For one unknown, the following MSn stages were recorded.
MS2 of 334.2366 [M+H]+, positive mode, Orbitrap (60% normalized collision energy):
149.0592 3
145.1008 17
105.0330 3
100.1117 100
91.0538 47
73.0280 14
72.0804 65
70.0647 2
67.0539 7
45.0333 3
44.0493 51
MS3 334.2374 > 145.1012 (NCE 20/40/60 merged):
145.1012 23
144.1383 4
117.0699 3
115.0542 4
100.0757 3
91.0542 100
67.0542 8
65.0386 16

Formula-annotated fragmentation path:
C20H32NO3+ -(C9H19NO3)-> C11H13+
- What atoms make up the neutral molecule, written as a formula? C20H31NO3
- To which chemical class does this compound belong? Benzenoids / Benzene and substituted derivatives
- Can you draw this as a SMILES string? CCN(CC)CCOCCOC(=O)C1(c2ccccc2)CCCC1
- Name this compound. carbetapentane
